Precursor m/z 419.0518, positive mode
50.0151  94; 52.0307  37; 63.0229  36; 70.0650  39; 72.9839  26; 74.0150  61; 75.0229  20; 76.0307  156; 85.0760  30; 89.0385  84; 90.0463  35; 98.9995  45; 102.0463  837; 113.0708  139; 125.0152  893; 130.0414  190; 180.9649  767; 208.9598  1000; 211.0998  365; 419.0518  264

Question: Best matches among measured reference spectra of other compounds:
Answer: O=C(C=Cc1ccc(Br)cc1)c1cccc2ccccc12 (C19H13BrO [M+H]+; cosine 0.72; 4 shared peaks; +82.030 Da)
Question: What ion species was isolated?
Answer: [M+H]+
Question: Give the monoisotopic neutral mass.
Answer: 418.0448
Question: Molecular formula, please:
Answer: C20H20BrClN2O
Question: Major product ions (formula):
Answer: 211.0998 C11H16ClN2+, 208.9598 C9H6BrO+, 180.9649 C8H6Br+, 125.0152 C7H6Cl+, 113.0708 C5H9N2O+, 102.0463 C8H6+, 76.0307 C6H4+, 50.0151 C4H2+
Question: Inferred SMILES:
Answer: C(=Cc1ccc(Br)cc1)C(=O)N1CCN(Cc2ccc(Cl)cc2)CC1
Question: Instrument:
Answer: Orbitrap ID-X, MSn scans merged into one pseudo-MS2
Question: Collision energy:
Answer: stepped or merged NCE 15/20/40/60
